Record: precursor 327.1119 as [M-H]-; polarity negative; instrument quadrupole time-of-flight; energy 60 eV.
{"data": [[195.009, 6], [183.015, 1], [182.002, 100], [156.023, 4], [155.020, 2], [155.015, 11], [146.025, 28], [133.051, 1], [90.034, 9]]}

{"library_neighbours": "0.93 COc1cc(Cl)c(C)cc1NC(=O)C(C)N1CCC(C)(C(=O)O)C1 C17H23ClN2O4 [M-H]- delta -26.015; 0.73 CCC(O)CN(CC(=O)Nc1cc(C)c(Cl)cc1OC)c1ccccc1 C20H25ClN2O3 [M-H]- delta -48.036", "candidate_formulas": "C15H21ClN2O4 (+0.6 ppm), C9H22ClN6O3P (+3.7 ppm), C16H16N4O4 (+6.2 ppm), C16H19F3N2S (-8.9 ppm); 59 CHNOPSFCl formulas within 10 ppm", "formula": "C15H21ClN2O4", "fragments": "182.002 C8H5ClNO2-, 156.023 C7H7ClNO-, 146.025 C8H4NO2-", "smiles": "COc1cc(Cl)c(C)cc1NC(=O)CN(CC(=O)O)C(C)C"}
